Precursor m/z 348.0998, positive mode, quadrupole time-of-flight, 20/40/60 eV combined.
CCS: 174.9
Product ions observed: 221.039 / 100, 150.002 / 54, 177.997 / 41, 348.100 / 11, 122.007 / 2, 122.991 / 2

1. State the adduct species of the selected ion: [M+H]+
2. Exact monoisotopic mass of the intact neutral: 347.0915
3. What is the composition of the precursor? C14H17F3N3O2S+
4. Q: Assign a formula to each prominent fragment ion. 221.039 C10H9N2O2S+; 177.997 C8H4NO2S+
5. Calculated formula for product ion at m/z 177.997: C8H4NO2S+
6. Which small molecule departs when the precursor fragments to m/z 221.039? C4H8F3N
7. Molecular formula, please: C14H16F3N3O2S
8. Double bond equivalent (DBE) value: 7
9. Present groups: amide, tertiary amine, furan, thiazole, trifluoromethyl
10. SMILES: CCN(CCNC(=O)c1cnc(-c2ccco2)s1)CC(F)(F)F
